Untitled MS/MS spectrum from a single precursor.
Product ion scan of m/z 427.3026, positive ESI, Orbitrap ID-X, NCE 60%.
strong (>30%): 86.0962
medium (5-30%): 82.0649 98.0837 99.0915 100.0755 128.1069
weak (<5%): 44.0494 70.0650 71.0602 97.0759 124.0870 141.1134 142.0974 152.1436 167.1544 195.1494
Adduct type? [M+H]+. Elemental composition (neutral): C20H38N6O4. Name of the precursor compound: Leupeptin. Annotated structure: CC(=O)NC(CC(C)C)C(=O)NC(CC(C)C)C(=O)NC(C=O)CCCN=C(N)N.
